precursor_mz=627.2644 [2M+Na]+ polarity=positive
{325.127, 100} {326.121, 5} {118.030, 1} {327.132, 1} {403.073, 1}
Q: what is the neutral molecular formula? C15H18N4O3
Index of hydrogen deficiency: 9
Molecular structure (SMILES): COC1CC(c2ncc[nH]2)N(C(=O)COc2cccnc2)C1
MS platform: Bruker timsTOF Pro 2
Collision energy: stepped 20/40/60 eV
CCS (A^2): 233.7
